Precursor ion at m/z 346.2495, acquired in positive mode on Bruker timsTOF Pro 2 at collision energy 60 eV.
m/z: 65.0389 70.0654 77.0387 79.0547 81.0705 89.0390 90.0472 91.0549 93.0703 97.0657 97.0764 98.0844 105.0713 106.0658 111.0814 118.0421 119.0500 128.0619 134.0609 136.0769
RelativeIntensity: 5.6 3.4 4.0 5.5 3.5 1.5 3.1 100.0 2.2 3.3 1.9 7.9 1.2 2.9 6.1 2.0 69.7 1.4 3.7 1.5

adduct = [M+H]+
neutral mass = 345.2416
precursor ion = C20H32N3O2+
fragments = 119.0500 C8H7O+; 98.0844 C5H10N2+; 91.0549 C7H7+
diagnostic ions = 91.0549 = benzyl/tropylium; 77.0387 = phenyl
formula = C20H31N3O2
rdbe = 7
groups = amide; methoxy; tertiary amine; benzene ring; piperazine
smiles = COC1CCCCC1NC(=O)c1cccc(CN2CCN(C)CC2)c1
